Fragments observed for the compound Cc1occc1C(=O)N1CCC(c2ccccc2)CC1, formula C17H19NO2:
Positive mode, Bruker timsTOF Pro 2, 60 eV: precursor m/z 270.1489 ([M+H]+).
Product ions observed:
strong (>30%): 91.0552 109.0292
medium (5-30%): 103.0555 105.0707 115.0550 117.0706 129.0708
weak (<5%): 77.0392 81.0344 128.0629 130.0789
